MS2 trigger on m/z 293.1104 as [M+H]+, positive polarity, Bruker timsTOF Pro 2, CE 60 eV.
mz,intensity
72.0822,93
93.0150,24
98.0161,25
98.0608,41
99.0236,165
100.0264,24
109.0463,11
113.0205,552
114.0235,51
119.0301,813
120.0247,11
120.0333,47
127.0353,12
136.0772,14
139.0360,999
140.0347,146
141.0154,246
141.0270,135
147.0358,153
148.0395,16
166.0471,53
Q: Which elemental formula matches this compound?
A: C15H14F2N2O2
Q: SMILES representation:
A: O=C(Cc1coc(-c2ccc(F)c(F)c2)n1)N1CCCC1
